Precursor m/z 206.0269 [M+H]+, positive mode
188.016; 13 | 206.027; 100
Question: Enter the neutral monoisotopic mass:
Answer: 205.0197
Question: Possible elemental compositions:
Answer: C10H7NO2S (-0.6 ppm), C4H6F3NO5 (-0.9 ppm), C5H8ClN5S (+3.6 ppm), C7H5F2NO4 (+4.7 ppm); 5 CHNOPSFCl formulas within 5 ppm
Question: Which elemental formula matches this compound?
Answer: C10H7NO2S
Question: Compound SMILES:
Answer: O=C(O)c1ncsc1-c1ccccc1
Question: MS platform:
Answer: Orbitrap ID-X
Question: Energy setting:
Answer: NCE 15
